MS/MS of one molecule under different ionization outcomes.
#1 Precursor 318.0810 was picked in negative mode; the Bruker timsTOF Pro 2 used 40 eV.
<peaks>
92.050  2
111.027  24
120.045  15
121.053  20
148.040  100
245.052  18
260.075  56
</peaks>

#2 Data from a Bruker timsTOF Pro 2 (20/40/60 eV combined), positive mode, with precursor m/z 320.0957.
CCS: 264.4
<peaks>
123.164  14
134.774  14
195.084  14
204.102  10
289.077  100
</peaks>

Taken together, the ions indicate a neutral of 319.0883 from 318.0810 as [M-H]-, 319.0884 from 320.0957 as [M+H]+.
{"formula": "C16H17NO4S", "fragments": "from the [M-H]- precursor, 260.075 C14H14NO2S-, 245.052 C13H11NO2S-, 148.040 C8H6NO2-, 121.053 C7H7NO-, 111.027 C6H7S-", "smiles": "Cc1cc(C)c(C(=O)Nc2ccc(OCC(=O)O)cc2C)s1", "name": "2-[4-(3,5-dimethylthiophene-2-amido)-3-methylphenoxy]acetic acid"}
